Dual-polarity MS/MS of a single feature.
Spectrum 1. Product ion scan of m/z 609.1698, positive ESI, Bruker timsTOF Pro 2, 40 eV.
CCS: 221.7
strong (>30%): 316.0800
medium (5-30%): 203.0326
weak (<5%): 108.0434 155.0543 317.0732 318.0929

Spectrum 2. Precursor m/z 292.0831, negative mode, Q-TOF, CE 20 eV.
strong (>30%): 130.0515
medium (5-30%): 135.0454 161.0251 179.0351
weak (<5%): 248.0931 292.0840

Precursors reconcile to 293.0903 from 609.1698 as [2M+Na]+, 293.0904 from 292.0831 as [M-H]-.
1. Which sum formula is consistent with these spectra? C14H15NO6
2. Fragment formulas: from the [M-H]- precursor, 248.0931 C13H14NO4-, 161.0251 C9H5O3-, 135.0454 C8H7O2-, 130.0515 C5H8NO3-
3. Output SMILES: O=C(O)C1COCCN1C(=O)Cc1ccc2c(c1)OCO2
